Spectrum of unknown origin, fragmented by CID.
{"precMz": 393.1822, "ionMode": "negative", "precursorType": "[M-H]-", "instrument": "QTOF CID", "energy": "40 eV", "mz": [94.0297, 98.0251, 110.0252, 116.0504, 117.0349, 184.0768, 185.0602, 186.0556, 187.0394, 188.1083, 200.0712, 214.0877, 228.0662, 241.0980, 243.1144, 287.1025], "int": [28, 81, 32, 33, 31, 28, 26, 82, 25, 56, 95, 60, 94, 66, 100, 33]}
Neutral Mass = 394.1893
Precursor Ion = C23H25N2O4-
Fragments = 243.1144 C14H15N2O2-, 228.0662 C13H10NO3-, 200.0712 C12H10NO2-
Formula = C23H26N2O4
Rdbe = 12
Groups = ester, amide, lactam, methoxy, benzene ring
Smiles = O=C(NC(Cc1ccccc1)C(=O)OC)C1CC(=O)N(c2cccc(C)c2C)C1
